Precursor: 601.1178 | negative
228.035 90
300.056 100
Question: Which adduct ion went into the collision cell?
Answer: [2M-H]-
Question: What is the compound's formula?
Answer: C12H15NO6S
Question: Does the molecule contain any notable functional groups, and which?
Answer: carboxylic acid, sulfonamide, benzene ring
Question: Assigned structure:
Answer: c12ccc(S(=O)(=O)NCCC(=O)O)cc1OCCCO2
Question: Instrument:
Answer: Bruker timsTOF Pro 2
Question: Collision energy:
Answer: 20/40/60 eV combined
Question: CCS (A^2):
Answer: 218.4
